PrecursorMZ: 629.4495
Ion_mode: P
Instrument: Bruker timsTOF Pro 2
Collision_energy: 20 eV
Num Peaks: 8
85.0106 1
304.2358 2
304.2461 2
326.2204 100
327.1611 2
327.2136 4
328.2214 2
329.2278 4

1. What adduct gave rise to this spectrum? [2M+Na]+
2. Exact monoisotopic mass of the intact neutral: 303.2311
3. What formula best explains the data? C18H29N3O
4. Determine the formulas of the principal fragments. 326.2204 C18H29N3NaO+
5. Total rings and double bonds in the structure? 6
